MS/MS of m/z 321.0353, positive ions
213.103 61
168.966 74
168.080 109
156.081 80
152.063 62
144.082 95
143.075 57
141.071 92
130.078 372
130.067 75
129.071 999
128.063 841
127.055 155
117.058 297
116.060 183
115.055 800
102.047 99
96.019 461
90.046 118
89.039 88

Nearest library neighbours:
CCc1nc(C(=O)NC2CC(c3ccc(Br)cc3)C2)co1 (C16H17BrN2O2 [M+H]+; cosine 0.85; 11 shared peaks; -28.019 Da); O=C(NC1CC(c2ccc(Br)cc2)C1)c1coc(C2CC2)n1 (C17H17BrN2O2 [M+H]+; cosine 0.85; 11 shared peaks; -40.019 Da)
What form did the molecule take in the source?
[M+H]+
Anyone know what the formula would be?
C13H13BrN4O
Proposed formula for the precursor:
C13H14BrN4O+
Annotated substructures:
amide; benzene ring; pyrrolidine; aryl bromide
Candidate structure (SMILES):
O=C(c1c[nH]nn1)N1CCCC1c1cccc(Br)c1
Name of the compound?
4-[2-(3-bromophenyl)pyrrolidine-1-carbonyl]-1H-1,2,3-triazole
MS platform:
Bruker timsTOF Pro 2
Energy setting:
60 eV
Collision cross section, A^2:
164.1
